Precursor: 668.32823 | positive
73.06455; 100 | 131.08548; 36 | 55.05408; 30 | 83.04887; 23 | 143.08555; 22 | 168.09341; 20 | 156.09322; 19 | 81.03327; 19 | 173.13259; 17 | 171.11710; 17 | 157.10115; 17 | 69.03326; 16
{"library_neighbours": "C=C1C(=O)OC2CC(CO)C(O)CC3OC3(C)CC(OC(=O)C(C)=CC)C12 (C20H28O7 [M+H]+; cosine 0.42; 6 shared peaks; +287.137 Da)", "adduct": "[M+NH4]+", "neutral_mass": "650.2938", "formula": "C33H46O13", "class": "Pentacarboxylic acids and derivatives", "smiles": "CCC(C)(OC(C)=O)C(=O)OC1C(OC(C)=O)CC2C(C)(C3CC4C=COC4O3)C(C)CC(OC(C)=O)C2(COC(C)=O)C12CO2", "name": "Clerodendrin b acetate", "instrument": "Orbitrap ID-X", "collision_energy": "NCE 60"}
